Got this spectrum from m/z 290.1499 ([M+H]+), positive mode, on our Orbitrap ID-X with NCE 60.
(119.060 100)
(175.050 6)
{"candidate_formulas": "C15H19N3O3 (-0.1 ppm), C9H20N7O2P (+3.5 ppm), C10H19F4N3O2 (+4.4 ppm); 11 CHNOPSFCl formulas within 5 ppm", "formula": "C15H19N3O3", "smiles": "CC1CCOCCN1C(=O)c1ccc(-c2cnn(C)c2)o1"}
